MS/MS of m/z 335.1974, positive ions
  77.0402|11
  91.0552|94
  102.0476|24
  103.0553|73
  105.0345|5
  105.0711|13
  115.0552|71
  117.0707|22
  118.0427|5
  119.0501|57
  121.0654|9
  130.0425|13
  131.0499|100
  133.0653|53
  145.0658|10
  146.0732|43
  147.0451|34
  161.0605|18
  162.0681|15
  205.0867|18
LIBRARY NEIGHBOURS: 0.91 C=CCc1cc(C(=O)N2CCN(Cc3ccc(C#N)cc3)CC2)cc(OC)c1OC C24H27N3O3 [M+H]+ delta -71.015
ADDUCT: [M+H]+
FORMULA: C18H26N2O4
RDBE: 7
SMILES: C=CCc1cc(C(=O)N2CCN(CCO)CC2)cc(OC)c1OC
INSTRUMENT: Bruker timsTOF Pro 2
COLLISION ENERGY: 60 eV
CCS: 190.8
